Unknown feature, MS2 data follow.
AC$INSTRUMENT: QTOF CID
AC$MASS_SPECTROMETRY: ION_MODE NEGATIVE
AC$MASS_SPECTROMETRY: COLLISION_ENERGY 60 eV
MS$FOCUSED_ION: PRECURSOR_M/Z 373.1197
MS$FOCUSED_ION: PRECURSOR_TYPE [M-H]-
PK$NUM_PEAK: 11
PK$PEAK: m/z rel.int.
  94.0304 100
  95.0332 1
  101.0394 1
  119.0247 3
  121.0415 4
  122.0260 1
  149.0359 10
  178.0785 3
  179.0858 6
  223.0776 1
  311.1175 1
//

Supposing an [M-H]- ion, M works out to 373.1197 + 1.0073 = 374.1270 Da.
Q: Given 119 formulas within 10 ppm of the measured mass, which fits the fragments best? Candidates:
C14H20ClFN6O3 +0.1 ppm, 100%
C22H18N2O4 +0.9 ppm, 100%
C12H16F2N8O4 +1.9 ppm, 100%
C19H19FN2O5 -2.2 ppm, 100%
C14H22N4O6S +2.6 ppm, 100%
Coverage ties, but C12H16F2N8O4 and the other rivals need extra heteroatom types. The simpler C22H18N2O4 is right (+0.9 ppm; RDBE 15).
Fragment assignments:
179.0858 C14H11-, loss of C8H6N2O4
149.0359 C7H5N2O2-, loss of C15H12O2
121.0415 C6H5N2O-, loss of C16H12O3
94.0304 C5H4NO-, loss of C17H13NO3
Final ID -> O=C(NCc1cccc(=O)[nH]1)c1ccc2c(c1)CC(c1ccccc1)OC2=O | C22H18N2O4
